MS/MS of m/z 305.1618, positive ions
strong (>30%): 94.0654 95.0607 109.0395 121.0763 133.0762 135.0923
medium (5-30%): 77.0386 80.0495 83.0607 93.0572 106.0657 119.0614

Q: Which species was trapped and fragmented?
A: [M+H]+
Q: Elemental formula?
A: C15H20N4O3
Q: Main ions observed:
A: 135.0923 C8H11N2+, 109.0395 C5H5N2O+, 95.0607 C5H7N2+
Q: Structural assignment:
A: Cc1noc(C)c1NC(=O)C1CCCOC1c1cnn(C)c1
Q: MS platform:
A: Bruker timsTOF Pro 2
Q: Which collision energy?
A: 60 eV
Q: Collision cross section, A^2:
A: 176.2
